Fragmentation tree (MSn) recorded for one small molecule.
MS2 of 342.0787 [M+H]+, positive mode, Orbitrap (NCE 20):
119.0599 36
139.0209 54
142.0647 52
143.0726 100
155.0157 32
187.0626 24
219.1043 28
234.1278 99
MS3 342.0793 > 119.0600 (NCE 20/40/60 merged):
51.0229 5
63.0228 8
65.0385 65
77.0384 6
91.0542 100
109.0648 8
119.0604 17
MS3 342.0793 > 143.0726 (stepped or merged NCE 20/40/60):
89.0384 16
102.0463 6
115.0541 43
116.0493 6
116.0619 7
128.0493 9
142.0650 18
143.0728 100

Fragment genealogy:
C18H16NO4S+ -(C8H7O4S)-> C10H9N+
What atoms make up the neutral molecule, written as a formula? C18H15NO4S
Resolved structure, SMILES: c12ccccc1C(C)(C#C)OC(=O)N2S(=O)(=O)c1ccc(C)cc1
